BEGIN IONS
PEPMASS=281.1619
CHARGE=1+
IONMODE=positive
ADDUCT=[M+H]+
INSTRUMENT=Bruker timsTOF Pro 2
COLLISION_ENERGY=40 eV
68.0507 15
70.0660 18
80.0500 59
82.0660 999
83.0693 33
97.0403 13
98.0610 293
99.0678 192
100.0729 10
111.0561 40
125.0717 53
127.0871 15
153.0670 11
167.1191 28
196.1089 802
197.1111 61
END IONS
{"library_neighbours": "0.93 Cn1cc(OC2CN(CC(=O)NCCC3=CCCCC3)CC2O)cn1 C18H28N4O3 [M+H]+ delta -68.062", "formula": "C13H20N4O3", "fragments": "196.1089 C9H14N3O2+, 98.0610 C5H8NO+, 82.0660 C5H8N+", "smiles": "Cn1cc(OC2CN(CC(=O)NC3CC3)CC2O)cn1"}
